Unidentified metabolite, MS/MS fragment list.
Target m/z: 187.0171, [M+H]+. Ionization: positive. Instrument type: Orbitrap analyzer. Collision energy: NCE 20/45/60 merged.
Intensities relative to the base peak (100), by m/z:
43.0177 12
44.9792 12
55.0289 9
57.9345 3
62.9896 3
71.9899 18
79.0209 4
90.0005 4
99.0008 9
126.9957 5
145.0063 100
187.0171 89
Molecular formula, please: C6H6N2O3S
Canonical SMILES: CC(=O)Nc1nc(C(=O)O)cs1
